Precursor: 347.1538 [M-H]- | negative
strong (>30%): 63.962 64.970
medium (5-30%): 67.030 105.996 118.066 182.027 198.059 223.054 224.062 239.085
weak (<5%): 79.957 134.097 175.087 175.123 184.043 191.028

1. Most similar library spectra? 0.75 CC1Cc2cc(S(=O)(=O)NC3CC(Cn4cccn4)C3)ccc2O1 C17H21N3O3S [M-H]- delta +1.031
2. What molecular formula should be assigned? C17H24N4O2S
3. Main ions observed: 239.085 C11H15N2O2S-, 198.059 C9H12NO2S-, 182.027 C8H8NO2S-, 64.970 HO2S-, 63.962 O2S-
4. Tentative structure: Cc1ccc(S(=O)(=O)NC2CC(Cn3cccn3)C2)cc1N(C)C
5. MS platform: Orbitrap ID-X
6. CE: NCE 60
